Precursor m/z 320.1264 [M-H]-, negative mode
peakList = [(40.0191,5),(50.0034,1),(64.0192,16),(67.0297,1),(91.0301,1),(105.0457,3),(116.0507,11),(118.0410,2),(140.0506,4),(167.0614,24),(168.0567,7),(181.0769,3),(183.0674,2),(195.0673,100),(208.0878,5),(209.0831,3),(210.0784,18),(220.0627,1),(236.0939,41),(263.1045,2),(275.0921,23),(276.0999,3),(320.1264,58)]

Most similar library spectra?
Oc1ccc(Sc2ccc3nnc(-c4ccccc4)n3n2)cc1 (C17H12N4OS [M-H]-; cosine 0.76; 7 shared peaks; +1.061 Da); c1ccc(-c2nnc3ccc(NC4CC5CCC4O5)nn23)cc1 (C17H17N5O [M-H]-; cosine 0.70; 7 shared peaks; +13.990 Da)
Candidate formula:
C16H15N7O
Elemental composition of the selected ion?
C16H14N7O-
Write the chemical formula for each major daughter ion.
276.0999 C14H10N7-; 210.0784 C11H8N5-; 195.0673 C11H7N4-; 64.0192 C4H2N-
Structure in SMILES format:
OCCn1cc(Nc2ccc3nnc(-c4ccccc4)n3n2)cn1
Instrument:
Orbitrap ID-X, MSn scans merged into one pseudo-MS2
CE:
NCE 20/40/45/60 merged
